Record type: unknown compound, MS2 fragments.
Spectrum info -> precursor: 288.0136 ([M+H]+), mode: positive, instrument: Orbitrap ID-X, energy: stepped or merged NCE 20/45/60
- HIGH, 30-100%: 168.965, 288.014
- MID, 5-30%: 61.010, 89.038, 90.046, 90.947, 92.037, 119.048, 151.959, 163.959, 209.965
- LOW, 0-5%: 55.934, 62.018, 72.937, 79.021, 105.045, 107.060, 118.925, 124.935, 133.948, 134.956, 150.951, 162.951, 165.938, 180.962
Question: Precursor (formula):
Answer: C13H11BrN3+
Question: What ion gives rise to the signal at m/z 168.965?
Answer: C7H6Br+
Question: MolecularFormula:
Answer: C13H10BrN3
Question: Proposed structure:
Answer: N#Cc1ccc(NCc2cccc(Br)c2)cn1
